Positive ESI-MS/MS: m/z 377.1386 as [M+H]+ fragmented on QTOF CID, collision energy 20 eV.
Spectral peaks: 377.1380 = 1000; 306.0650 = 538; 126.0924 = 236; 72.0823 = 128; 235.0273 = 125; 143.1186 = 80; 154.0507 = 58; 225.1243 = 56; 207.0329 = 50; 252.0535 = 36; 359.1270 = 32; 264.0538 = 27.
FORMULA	C18H21ClN4O3
SMILES	O=C(CCc1nc(-c2ccc(Cl)cc2)no1)NCCC(=O)N1CCCC1
